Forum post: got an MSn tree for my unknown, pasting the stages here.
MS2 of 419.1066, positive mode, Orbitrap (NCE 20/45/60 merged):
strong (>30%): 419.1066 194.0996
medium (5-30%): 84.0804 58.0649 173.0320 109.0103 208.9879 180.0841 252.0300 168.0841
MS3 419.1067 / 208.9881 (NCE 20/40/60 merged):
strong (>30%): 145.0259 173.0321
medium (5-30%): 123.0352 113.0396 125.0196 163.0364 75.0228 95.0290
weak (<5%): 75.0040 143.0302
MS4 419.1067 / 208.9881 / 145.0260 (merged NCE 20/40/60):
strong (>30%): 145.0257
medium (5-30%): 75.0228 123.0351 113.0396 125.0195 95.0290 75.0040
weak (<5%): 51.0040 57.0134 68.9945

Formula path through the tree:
C18H22F3N2O2S2+, minus C11H18N2S gives C7H4F3O2S+, minus O2S gives C7H4F3+
ADDUCT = [M+H]+
FORMULA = C18H21F3N2O2S2
SMILES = O=S(=O)(NCCN1CCC(c2cccs2)CC1)c1ccc(C(F)(F)F)cc1
